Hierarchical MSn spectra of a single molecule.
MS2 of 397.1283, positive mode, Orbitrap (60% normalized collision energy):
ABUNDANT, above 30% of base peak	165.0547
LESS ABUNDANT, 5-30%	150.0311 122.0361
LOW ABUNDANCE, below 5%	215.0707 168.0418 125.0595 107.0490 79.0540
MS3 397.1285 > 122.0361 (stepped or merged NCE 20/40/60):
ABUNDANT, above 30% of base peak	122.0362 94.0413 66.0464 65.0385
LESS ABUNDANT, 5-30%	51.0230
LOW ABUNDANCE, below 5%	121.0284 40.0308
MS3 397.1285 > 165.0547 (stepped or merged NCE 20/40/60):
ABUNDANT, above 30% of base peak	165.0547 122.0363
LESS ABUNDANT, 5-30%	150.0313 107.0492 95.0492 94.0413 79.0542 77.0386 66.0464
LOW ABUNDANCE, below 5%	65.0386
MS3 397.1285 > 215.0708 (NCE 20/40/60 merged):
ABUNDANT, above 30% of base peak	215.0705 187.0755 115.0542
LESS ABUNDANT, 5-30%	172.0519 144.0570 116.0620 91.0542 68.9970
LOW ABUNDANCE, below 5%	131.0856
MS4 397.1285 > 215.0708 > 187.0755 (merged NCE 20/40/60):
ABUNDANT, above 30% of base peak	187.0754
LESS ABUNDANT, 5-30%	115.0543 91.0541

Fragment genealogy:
C22H21O7+ -(C15H15O5)-> C7H6O2+
C22H21O7+ -(C13H12O4)-> C9H9O3+
C22H21O7+ -(C9H10O4)-> C13H11O3+ -(CO)-> C12H11O2+
ADDUCT: [M+H]+
FORMULA: C22H20O7
SMILES: CC=CC1=CC2=CC(=O)C(C)(OC(=O)c3c(C)cc(O)cc3OC)C(=O)C2=CO1
NAME: [7-methyl-6,8-dioxo-3-[(E)-prop-1-enyl]isochromen-7-yl] 4-hydroxy-2-methoxy-6-methylbenzoate
